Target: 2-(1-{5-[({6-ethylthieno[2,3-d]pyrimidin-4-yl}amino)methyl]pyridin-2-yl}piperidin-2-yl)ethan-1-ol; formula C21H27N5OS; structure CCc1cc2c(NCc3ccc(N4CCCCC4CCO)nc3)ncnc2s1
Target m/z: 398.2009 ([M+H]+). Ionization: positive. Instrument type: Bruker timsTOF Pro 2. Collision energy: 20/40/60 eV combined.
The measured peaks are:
219.1499 <100>[C13H19N2O+]  398.2020 <10>[C21H28N5OS+]  174.1158 <9>[C11H14N2+]  107.0607 <6>[C6H7N2+]  119.0615 <3>[C7H7N2+]  160.0996 <2>[C10H12N2+]
120.0713 <2>
CCS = 205.3
